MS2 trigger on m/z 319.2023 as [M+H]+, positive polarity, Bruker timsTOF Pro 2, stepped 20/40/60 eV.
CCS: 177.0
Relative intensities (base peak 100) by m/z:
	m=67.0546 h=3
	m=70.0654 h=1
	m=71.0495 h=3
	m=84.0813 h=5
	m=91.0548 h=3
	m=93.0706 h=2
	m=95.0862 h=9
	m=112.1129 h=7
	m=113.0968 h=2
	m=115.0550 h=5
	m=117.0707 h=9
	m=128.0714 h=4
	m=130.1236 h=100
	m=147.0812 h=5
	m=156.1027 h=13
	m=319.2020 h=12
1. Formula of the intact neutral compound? C18H26N2O3
2. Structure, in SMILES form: O=C(NCc1cccc2c1CCOC2)N1CCCCC1CCO
